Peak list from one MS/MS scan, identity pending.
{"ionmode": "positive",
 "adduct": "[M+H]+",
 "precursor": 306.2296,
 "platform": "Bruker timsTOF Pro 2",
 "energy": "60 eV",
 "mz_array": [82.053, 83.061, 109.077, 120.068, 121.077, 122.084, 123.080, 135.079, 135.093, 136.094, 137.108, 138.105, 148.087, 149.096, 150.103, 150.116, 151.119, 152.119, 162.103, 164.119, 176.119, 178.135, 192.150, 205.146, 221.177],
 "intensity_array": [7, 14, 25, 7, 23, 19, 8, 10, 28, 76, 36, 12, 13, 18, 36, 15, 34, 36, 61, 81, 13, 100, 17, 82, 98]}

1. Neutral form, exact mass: 305.2216
2. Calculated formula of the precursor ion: C16H28N5O+
3. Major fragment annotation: 221.177 C12H21N4+, 205.146 C11H17N4+, 178.135 C10H16N3+
4. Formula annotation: C16H27N5O
5. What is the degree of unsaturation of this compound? 6
6. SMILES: Cc1cc(N2CCN(C(=O)NC(C)C)CC2)nc(C(C)C)n1
